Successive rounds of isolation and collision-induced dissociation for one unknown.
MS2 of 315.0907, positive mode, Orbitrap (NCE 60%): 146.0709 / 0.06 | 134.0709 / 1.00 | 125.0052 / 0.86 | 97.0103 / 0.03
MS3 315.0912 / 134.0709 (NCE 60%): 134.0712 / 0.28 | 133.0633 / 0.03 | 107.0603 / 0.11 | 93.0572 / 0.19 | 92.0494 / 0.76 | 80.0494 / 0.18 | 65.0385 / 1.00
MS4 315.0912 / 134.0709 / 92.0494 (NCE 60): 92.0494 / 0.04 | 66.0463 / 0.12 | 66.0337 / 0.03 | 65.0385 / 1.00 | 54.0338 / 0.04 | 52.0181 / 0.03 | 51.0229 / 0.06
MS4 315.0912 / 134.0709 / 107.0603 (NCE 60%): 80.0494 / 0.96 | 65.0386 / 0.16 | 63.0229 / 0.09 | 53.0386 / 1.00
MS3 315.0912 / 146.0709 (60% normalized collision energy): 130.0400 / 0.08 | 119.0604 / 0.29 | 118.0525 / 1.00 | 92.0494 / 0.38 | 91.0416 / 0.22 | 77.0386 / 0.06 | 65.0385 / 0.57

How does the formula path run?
C15H15N4O2S+, minus C8H7NO2S gives C7H8N3+, minus CH2N2 gives C6H6N+
C15H15N4O2S+, minus C8H7NO2S gives C7H8N3+, minus CHN gives C6H7N2+
C15H15N4O2S+, minus C7H7NO2S gives C8H8N3+
Ionization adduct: [M+H]+
Predicted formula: C15H14N4O2S
What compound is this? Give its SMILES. Cc1ccsc1C(=O)NCC(=O)Nc1nc2ccccc2[nH]1
Name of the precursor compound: N-(1H-1,3-BENZODIAZOL-2-YL)-2-[(3-METHYLTHIOPHEN-2-YL)FORMAMIDO]ACETAMIDE
